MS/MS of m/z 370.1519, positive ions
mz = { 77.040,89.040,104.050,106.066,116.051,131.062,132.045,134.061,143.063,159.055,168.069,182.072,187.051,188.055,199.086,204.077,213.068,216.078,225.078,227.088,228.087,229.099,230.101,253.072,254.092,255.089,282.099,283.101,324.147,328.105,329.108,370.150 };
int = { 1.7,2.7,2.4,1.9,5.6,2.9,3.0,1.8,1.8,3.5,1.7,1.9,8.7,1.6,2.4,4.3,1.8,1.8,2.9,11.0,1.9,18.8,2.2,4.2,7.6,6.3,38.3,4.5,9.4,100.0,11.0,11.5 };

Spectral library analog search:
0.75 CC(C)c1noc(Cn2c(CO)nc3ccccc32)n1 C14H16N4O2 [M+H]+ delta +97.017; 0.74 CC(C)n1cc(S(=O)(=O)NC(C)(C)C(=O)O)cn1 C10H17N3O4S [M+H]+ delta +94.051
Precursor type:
[M+H]+
Elemental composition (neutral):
C18H19N5O4
For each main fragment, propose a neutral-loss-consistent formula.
328.105 C15H14N5O4+; 282.099 C14H12N5O2+; 229.099 C13H13N2O2+
2D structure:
CC(C)c1noc2nc(C3CC3)cc(C(=O)Nc3cnn(CC(=O)O)c3)c12
Instrument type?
Bruker timsTOF Pro 2
Energy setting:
stepped 20/40/60 eV
